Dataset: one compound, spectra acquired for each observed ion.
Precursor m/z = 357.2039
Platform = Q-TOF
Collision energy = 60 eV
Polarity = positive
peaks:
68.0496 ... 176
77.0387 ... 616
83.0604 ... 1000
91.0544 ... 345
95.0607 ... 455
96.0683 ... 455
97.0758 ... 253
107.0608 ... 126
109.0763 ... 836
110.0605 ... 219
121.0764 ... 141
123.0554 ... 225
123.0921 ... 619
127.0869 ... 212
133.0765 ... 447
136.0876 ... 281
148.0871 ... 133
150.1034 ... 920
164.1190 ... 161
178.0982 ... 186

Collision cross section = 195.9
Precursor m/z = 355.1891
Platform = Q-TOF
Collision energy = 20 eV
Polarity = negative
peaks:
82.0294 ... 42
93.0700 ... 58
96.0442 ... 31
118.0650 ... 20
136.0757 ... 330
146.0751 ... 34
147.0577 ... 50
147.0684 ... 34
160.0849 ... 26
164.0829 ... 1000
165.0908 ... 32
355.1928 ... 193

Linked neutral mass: 356.1966 from 357.2039 as [M+H]+; 356.1964 from 355.1891 as [M-H]-
- What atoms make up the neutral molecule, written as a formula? C18H24N6O2
- Fragmentation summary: from the [M+H]+ precursor, 150.1034 C8H12N3+; 123.0921 C7H11N2+; 109.0763 C6H9N2+; 83.0604 C4H7N2+; 77.0387 C6H5+
- Best-matching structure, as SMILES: C#CCCC1(CCC(=O)NC2CCC(=O)N(C)C2c2nccn2C)N=N1
